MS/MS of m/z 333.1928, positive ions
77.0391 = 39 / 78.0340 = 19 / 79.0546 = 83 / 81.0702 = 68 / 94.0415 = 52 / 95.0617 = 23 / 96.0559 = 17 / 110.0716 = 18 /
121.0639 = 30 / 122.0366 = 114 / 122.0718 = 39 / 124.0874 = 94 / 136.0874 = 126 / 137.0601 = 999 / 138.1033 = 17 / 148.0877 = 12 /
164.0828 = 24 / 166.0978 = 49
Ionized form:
[M+H]+
Give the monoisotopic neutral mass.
332.1848
Which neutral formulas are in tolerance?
C12H27F3N4OS (-0.7 ppm), C9H26ClFN8O2 (+1.2 ppm), C14H25FN4O4 (-1.4 ppm), C17H24N4O3 (+2.1 ppm), C11H25N8O2P (+5.2 ppm); 24 CHNOPSFCl formulas within 10 ppm
Which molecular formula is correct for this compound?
C17H24N4O3
RDBE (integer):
8
Tentative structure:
CCc1cc(C)c(C(=O)N(C)CC2OCCC2c2nc(C)n[nH]2)o1
Instrument:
Bruker timsTOF Pro 2
Collision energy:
60 eV
CCS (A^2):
182.1
